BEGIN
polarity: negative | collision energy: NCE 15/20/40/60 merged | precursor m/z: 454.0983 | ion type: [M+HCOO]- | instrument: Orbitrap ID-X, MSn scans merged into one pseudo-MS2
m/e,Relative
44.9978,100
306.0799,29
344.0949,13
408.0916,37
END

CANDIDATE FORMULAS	C19H18ClF2N3O3 (-0.9 ppm), C14H24ClN5O3S2 (-2.0 ppm), C14H16ClN9O4 (-3.1 ppm), C14H21ClF5N3OS (-3.2 ppm), C20H13F2N5O3 (+3.5 ppm); 99 CHNOPSFCl formulas within 5 ppm
FORMULA	C19H18ClF2N3O3
FRAGMENTS	408.0916 C19H17ClF2N3O3-; 44.9978 CHO2-
CLASS	Organoheterocyclic compounds > Quinolines and derivatives > Quinoline carboxylic acids
SMILES	NC1CN(c2c(F)cc3c(=O)c(C(=O)O)cn(C4CC4F)c3c2Cl)CC12CC2
NAME	Sitafloxacin
